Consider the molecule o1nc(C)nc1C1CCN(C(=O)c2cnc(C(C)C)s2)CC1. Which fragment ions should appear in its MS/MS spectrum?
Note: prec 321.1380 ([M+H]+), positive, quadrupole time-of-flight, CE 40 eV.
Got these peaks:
m/z | RA | assignment
:--- | :--- | :---
82.066 | 3 | C5H8N+
83.025 | 11 | C3H3N2O+
83.991 | 10 | C3H2NS+
126.038 | 100 | C6H8NS+
139.009 | 3 | 
154.032 | 90 | C7H8NOS+
183.059 | 3 | C8H11N2OS+
237.106 | 3 | C12H17N2OS+
264.117 | 4 | 
265.088 | 3 | 
280.112 | 3 | 
Ion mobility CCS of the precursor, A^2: 182.2
